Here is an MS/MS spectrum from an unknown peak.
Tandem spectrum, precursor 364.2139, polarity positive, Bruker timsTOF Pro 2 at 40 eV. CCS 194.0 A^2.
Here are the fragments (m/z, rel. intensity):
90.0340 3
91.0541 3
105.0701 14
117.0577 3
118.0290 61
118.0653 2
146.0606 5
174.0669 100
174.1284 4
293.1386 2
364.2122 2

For [M+H]+ the neutral molecule weighs 364.2139 - 1.0073 = 363.2066.
Mass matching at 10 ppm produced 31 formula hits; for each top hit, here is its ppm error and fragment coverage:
C18H26FN5O2 -1.2 ppm, 99%
C21H25N5O +2.0 ppm, 97%
C19H30N3O2P -2.6 ppm, 97%
C20H30ClN3O -3.1 ppm, 97%
Tied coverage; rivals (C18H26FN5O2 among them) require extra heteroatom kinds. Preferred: C21H25N5O, +2.0 ppm, RDBE 12.
Going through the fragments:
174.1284 C12H16N+, loss of C9H10N4O
174.0669 C9H8N3O+, loss of C12H18N2
146.0606 C9H8NO+, loss of C12H18N4
105.0701 C8H9+, loss of C13H17N5O
91.0541 C7H7+, loss of C14H19N5O; benzyl/tropylium
Identified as CCn1nnc2cc(C(=O)NCc3ccccc3CN3CCCC3)ccc21 (molecular formula C21H25N5O).
